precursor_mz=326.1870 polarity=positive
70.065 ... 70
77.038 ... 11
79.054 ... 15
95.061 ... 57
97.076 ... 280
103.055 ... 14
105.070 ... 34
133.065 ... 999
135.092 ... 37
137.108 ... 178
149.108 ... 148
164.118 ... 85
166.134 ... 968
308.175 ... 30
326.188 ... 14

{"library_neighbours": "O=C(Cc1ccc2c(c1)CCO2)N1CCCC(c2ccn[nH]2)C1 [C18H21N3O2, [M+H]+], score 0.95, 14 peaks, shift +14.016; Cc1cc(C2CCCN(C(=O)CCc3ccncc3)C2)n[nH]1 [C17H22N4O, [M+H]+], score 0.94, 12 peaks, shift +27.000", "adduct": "[M+H]+", "formula": "C19H23N3O2", "smiles": "Cc1cc(C2CCCN(C(=O)Cc3ccc4c(c3)CCO4)C2)n[nH]1", "instrument": "Bruker timsTOF Pro 2", "collision_energy": "40 eV", "ccs": "173.4"}
